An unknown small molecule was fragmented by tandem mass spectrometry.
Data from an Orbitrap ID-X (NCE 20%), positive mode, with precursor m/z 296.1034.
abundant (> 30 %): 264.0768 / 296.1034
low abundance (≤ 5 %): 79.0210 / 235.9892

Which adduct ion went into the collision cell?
[M+H]+
Top-ranked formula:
C16H13N3O3
Proposed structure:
COC(=O)Nc1nc2ccc(C(=O)c3ccccc3)cc2[nH]1
Title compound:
mebendazole
